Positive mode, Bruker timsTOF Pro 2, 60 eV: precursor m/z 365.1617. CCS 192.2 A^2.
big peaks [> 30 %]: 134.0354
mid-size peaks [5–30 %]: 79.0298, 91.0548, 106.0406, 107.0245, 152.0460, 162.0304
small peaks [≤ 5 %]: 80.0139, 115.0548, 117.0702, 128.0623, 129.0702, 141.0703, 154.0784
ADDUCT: [M+H]+
NEUTRAL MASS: 364.1535
PRECURSOR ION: C20H21N4O3+
FRAGMENTS: 162.0304 C7H4N3O2+; 134.0354 C6H4N3O+; 128.0623 C10H8+; 115.0548 C9H7+; 106.0406 C5H4N3+; 91.0548 C7H7+
DIAGNOSTIC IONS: 91.0548 = benzyl/tropylium
FORMULA: C20H20N4O3
RDBE: 13
GROUPS: amide, benzene ring, pyridine, pyrrolidine, imidazole
NAME: 5-{3-phenyl-octahydropyrano[4,3-b]pyrrole-1-carbonyl}-1H,2H,3H-imidazo[4,5-b]pyridin-2-one
SMILES: O=C(c1ccc2[nH]c(=O)[nH]c2n1)N1CC(c2ccccc2)C2COCCC21
